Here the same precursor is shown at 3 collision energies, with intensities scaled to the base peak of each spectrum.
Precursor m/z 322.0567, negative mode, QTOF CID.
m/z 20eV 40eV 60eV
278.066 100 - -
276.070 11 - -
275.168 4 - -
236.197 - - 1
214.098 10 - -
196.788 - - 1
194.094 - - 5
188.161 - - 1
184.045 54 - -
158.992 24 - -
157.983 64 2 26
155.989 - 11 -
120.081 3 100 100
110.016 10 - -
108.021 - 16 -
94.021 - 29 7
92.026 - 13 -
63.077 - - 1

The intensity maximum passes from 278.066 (C14H13FNO2S-) at low energy to 120.081 (C8H10N-) at high energy.
What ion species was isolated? [M-H]-. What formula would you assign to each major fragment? 278.066 C14H13FNO2S-; 158.992 C6H4FO2S-; 120.081 C8H10N-; 94.021 C6H3F-; 92.026 C6H4O-. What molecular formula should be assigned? C15H14FNO4S. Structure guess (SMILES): Cc1ccc(N(C)S(=O)(=O)c2ccc(F)c(C(=O)O)c2)cc1. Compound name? 2-fluoro-5-[methyl(4-methylphenyl)sulfamoyl]benzoic acid.
